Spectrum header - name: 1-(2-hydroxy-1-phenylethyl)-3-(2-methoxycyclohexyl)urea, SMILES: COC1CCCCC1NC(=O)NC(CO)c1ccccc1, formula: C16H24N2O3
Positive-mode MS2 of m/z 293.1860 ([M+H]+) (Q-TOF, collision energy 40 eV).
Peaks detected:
| m/z | intensité |
| ---: | ---: |
| 98.0968 | 1.00 |
| 81.0701 | 0.90 |
| 103.0545 | 0.49 |
| 121.0652 | 0.28 |
| 79.0545 | 0.18 |
| 130.1228 | 0.11 |
| 113.0961 | 0.09 |
| 77.0389 | 0.08 |
| 91.0548 | 0.02 |
